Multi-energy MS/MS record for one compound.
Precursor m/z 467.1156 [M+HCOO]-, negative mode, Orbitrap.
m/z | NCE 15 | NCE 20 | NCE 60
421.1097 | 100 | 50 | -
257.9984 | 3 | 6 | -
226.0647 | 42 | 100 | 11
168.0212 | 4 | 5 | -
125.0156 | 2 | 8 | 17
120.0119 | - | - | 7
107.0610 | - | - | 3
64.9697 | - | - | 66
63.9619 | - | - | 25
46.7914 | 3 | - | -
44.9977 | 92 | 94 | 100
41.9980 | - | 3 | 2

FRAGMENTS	421.1097 C19H22ClN4O3S-; 64.9697 HO2S-; 63.9619 O2S-
FORMULA	C19H23ClN4O3S
SMILES	O=C(Cc1ccccc1Cl)NCCS(=O)(=O)N1CCN(c2ccccn2)CC1
